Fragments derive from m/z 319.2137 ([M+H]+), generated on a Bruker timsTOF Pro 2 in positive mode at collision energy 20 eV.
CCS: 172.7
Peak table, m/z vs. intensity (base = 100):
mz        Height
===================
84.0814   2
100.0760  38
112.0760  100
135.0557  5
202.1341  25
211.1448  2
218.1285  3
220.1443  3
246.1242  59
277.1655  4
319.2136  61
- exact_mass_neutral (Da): 318.2056
- Molecular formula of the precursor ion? C17H27N4O2+
- Formula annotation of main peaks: 277.1655 C14H21N4O2+, 246.1242 C13H16N3O2+, 202.1341 C12H16N3+, 135.0557 C7H7N2O+, 112.0760 C6H10NO+, 100.0760 C5H10NO+
- Which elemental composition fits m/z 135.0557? C7H7N2O+
- Detected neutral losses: C3H6 (propene) to 277.1655
- Signature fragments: 84.0814 = tetrahydropyridinium (piperidine type)
- Deduce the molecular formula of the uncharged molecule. C17H26N4O2
- RDB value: 7
- Which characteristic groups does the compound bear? amide, urea, pyridine, piperidine
- Elucidated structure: CC(C)N(C)C(=O)N1CCC(C(=O)NCc2cccnc2)CC1
